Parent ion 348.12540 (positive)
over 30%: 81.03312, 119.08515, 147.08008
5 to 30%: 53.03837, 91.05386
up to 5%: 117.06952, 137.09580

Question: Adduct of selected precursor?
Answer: [M+H]+
Question: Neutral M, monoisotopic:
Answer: 347.1191
Question: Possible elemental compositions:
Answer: C11H15F6N5O (+0.1 ppm), C19H22FNS2 (+1.0 ppm), C10H25N3O6S2 (-1.0 ppm), C18H21NO4S (-2.9 ppm); 37 CHNOPSFCl formulas within 5 ppm
Question: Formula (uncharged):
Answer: C18H21NO4S
Question: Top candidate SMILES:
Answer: C(=O)(c1c(C)cc(C)cc1C)N1CC(S(=O)(=O)Cc2ccco2)C1
Question: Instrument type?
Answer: Orbitrap ID-X
Question: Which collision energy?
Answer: NCE 60
